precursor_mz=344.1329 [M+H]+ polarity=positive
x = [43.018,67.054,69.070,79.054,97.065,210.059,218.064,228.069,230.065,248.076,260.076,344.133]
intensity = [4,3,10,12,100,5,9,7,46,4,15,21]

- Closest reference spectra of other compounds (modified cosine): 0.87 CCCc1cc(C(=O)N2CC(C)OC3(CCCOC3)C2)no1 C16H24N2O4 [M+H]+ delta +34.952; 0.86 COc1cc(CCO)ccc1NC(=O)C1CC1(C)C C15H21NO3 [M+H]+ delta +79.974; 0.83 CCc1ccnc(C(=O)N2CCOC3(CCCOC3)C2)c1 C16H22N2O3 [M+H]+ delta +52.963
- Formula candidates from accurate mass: C14H16F3N5O2 (0.0 ppm), C11H20ClF6N3 (+1.8 ppm), C17H15F2N5O (+3.4 ppm); 31 CHNOPSFCl formulas within 5 ppm
- Chemical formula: C14H16F3N5O2
- Report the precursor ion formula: C14H17F3N5O2+
- Structural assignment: C1COC2(CCCOC2)CN1c1nc(C(F)(F)F)nc2nc[nH]c12
- Which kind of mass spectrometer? Orbitrap ID-X
- CE: 45% (normalized)
